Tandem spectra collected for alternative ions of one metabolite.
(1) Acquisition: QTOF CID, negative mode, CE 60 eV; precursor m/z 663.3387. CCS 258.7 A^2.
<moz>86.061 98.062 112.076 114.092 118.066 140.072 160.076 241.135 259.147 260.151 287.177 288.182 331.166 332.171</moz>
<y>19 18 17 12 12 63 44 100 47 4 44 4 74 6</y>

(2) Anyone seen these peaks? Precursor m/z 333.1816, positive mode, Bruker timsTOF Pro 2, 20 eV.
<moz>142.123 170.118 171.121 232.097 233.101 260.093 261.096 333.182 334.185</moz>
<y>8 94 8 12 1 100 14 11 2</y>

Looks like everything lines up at 332.1730 from 663.3387 as [2M-H]-; 332.1743 from 333.1816 as [M+H]+ neutral.
What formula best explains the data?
C18H24N2O4
Which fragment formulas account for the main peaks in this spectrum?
from the [2M-H]- precursor, 331.166 C18H23N2O4-; 259.147 C15H19N2O2-; 241.135 C15H17N2O-; 160.076 C10H10NO-; 140.072 C7H10NO2-
Deduced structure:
N1(C(=O)CCCC(=O)N(CC)CC)Cc2ccc(C(=O)O)cc2C1
